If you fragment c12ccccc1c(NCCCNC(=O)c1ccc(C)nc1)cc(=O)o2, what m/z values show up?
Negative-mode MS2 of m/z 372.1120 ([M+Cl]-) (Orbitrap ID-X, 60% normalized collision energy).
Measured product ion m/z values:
mid, 5-30%: 92.050 117.034 136.040 200.071
high, 30-100%: 41.998 118.029 135.056 160.040
